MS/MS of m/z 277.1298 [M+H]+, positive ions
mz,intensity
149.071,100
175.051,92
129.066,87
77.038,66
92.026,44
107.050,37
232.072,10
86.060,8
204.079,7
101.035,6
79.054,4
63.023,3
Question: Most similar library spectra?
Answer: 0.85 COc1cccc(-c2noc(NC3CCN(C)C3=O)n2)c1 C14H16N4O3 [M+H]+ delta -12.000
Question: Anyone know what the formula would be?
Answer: C13H16N4O3
Question: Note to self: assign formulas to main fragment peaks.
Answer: 175.051 C9H7N2O2+, 149.071 C8H9N2O+, 77.038 C6H5+
Question: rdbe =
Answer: 8
Question: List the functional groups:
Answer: amide; methoxy; benzene ring
Question: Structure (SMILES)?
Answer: CCNC(=O)CNc1nc(-c2cccc(OC)c2)no1
Question: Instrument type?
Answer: Bruker timsTOF Pro 2
Question: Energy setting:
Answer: stepped 20/40/60 eV
Question: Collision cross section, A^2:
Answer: 166.6
